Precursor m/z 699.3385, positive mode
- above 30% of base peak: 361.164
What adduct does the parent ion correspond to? [2M+Na]+
Monoisotopic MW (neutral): 338.1743
Which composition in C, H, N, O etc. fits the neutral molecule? C19H22N4O2
Instrument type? Bruker timsTOF Pro 2
CE: 40 eV
CCS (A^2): 250.7
